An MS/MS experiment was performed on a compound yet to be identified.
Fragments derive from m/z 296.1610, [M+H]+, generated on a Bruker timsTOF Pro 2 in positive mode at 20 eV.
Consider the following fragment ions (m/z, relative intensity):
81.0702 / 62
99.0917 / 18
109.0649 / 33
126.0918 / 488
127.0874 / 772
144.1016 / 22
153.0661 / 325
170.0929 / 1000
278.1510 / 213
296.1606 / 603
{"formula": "C14H21N3O4", "name": "4-({[5-(propan-2-yl)-1,2-oxazol-3-yl]carbamoyl}amino)cyclohexane-1-carboxylic acid", "smiles": "CC(C)c1cc(NC(=O)NC2CCC(C(=O)O)CC2)no1"}
